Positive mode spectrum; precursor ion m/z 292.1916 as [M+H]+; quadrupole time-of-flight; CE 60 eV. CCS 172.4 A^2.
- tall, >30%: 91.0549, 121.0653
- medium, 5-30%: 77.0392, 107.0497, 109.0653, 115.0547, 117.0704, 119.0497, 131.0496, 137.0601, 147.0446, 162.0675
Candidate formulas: C17H25NO3 (+3.0 ppm), C12H26ClN5O (+6.0 ppm), C14H29NO3S (-8.6 ppm); 10 CHNOPSFCl formulas within 10 ppm. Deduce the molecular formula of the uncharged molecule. C17H25NO3. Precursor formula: C17H26NO3+. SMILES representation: COc1ccc2c(c1)C(NC1CCC(O)CC1)CCCO2.
